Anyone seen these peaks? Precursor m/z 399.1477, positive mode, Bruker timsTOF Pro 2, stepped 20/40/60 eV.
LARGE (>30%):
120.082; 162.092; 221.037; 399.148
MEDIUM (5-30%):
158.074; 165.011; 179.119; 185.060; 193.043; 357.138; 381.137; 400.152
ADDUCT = [M+H]+
FRAGMENTS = 221.037 C12H10ClO2+; 193.043 C11H10ClO+; 179.119 C10H15N2O+; 162.092 C10H12NO+; 120.082 C8H10N+
FORMULA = C22H23ClN2O3
GROUPS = amide; benzene ring; aryl chloride
SMILES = C(C)(=O)Nc1ccc(CCNC(=O)C2CC23CCOc2ccc(Cl)cc23)cc1
